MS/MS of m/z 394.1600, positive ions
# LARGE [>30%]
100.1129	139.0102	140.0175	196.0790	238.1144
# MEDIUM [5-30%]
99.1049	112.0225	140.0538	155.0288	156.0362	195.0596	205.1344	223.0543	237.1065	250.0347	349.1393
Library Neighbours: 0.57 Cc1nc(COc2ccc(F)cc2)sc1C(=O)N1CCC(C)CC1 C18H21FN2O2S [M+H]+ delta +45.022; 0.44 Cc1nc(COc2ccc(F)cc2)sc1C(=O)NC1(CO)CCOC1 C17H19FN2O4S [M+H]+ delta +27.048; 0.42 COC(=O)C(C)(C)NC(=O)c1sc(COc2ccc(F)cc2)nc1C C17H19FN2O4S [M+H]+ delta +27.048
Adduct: [M+H]+
Candidate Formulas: C19H24FN3O3S (+1.2 ppm), C15H23N9S2 (+2.4 ppm), C22H23N3O2S (+4.1 ppm), C11H20F5N7O3 (-5.2 ppm), C19H19N7O3 (-5.6 ppm); 116 CHNOPSFCl formulas within 10 ppm
Formula: C19H24FN3O3S
Fragments: 349.1393 C18H22FN2O2S+, 250.0347 C12H9FNO2S+, 100.1129 C6H14N+
Neutral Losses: CH3NO (formamide (or NH3 + CO)) to 349.1393
Smiles: CCC(NC(=O)c1sc(COc2ccc(F)cc2)nc1C)(C(N)=O)C(C)C
Instrument: Bruker timsTOF Pro 2
Collision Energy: 40 eV
Ccs: 200.8
